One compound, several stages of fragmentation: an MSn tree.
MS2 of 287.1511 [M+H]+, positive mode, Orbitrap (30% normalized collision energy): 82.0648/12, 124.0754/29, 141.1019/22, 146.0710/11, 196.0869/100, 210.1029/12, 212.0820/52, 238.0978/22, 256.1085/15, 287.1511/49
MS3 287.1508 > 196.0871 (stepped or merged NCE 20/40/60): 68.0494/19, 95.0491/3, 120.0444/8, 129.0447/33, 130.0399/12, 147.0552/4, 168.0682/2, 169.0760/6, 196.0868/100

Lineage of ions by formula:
C15H19N4O2+ -(C3H9NO2)-> C12H10N3+
{"formula": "C15H18N4O2", "smiles": "CNC(=O)CC1CN(c2ncc3ccccc3n2)CC1O"}
